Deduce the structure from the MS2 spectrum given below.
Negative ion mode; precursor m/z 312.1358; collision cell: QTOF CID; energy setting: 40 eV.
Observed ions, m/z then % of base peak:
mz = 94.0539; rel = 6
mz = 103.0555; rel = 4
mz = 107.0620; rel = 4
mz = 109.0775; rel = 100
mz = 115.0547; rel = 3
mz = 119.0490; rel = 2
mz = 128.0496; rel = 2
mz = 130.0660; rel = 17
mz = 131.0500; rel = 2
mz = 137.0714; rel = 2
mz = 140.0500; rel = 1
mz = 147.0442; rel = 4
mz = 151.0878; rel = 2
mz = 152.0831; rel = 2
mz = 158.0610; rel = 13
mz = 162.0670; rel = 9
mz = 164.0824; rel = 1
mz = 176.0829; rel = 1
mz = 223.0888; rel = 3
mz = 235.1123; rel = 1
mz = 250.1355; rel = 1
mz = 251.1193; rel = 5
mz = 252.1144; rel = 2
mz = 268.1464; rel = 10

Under [M-H]-, neutral M equals 312.1358 + 1.0073 = 313.1431 Da.
At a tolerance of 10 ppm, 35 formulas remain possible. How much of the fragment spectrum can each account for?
C8H21FN7O3P +1.0 ppm, 98%
C17H19N3O3 +1.4 ppm, 99%
C14H20FN3O4 -2.3 ppm, 97%
C11H20N7O2P +4.7 ppm, 98%
C10H16FN9O2 +6.3 ppm, 98%
Fragment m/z 250.1355 (C16H16N3-) is derivable from C17H19N3O3 only; C11H20N7O2P lacks the atoms for it.
Note: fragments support C17H19N3O3 best. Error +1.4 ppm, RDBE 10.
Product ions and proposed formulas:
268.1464 C16H18N3O-, loss of carbon dioxide (CO2)
162.0670 C8H8N3O-, loss of C9H10O2
158.0610 C10H8NO-, loss of C7H10N2O2
130.0660 C9H8N-, loss of C8H10N2O3
109.0775 C6H9N2-, loss of C11H9NO3
Fragment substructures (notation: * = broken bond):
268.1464 *C1Cc2ccccc2CN1C(=O)c1c(C)nn(C)c1C
162.0670 *CN(*)C(=O)c1c(C)nn(C)c1C
130.0660 *C1Cc2ccccc2CN1*
109.0775 *c1c(C)nn(C)c1C
The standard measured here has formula C17H19N3O3 and structure Cc1nn(C)c(C)c1C(=O)N1Cc2ccccc2CC1C(=O)O.
